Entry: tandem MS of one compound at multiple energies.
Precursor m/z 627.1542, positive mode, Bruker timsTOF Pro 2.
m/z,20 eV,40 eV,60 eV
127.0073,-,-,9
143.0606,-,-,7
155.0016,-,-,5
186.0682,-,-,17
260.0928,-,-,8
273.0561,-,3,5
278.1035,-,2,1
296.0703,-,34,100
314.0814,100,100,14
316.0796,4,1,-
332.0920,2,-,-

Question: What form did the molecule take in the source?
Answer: [2M+H]+
Question: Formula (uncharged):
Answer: C15H12ClN5O
Question: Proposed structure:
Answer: Cc1ncc(Cl)c(C(=O)Nc2cccc(-c3ccn[nH]3)c2)n1
Question: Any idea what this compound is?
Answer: 5-chloro-2-methyl-N-[3-(1H-pyrazol-5-yl)phenyl]pyrimidine-4-carboxamide
